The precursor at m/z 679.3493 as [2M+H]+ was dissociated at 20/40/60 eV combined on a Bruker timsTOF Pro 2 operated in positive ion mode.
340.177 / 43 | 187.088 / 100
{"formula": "C18H21N5O2", "precursor_ion": "C36H43N10O4+", "smiles": "c1(CNC2CC(O)C2n2cccn2)cnn(-c2ccc(OC)cc2)c1"}
